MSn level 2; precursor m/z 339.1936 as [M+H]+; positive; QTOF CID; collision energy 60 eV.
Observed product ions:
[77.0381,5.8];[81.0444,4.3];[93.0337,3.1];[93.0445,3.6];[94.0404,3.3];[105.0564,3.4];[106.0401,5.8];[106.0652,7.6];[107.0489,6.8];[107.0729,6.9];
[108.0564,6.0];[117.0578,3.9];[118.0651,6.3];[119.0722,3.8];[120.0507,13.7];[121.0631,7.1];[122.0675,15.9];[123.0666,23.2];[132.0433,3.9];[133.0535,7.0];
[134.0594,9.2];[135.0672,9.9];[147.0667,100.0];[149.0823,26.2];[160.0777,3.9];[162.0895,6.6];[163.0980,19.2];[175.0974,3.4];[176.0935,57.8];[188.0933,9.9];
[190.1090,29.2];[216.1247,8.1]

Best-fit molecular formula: C18H22N6O. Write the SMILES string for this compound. COc1cccc(N2CCN(c3nc(C)nc4c3cnn4C)CC2)c1. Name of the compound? 1-{1,6-dimethyl-1H-pyrazolo[3,4-d]pyrimidin-4-yl}-4-(3-methoxyphenyl)piperazine.
